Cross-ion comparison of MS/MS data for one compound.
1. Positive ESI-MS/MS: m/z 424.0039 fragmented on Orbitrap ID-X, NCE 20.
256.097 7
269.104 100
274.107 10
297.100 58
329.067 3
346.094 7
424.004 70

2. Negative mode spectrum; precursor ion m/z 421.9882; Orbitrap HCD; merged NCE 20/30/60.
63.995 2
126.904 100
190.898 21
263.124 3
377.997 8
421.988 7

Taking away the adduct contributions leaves 422.9966 from 424.0039 as [M+H]+, 422.9955 from 421.9882 as [M-H]-.
formula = C17H14INO4
fragments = from the [M+H]+ precursor, 297.100 C17H15NO4+; 269.104 C16H15NO3+; 256.097 C15H14NO3+
smiles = CC(C)c1cc2oc(=O)c(I)c(O)c2c(=O)n1-c1ccccc1
name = 4-hydroxy-3-iodo-7-isopropyl-6-phenyl-2H-pyrano[3,2-c]pyridine-2,5(6H)-dione
